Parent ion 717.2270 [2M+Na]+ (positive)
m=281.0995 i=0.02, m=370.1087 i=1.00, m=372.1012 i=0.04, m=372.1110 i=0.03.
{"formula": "C18H21NO4S", "rdbe": "9", "smiles": "Cc1ccc(C)c(N(C)S(=O)(=O)c2ccc(CCC(=O)O)cc2)c1", "name": "3-{4-[(2,5-dimethylphenyl)(methyl)sulfamoyl]phenyl}propanoic acid", "instrument": "Bruker timsTOF Pro 2", "collision_energy": "stepped 20/40/60 eV", "ccs": "250.8"}
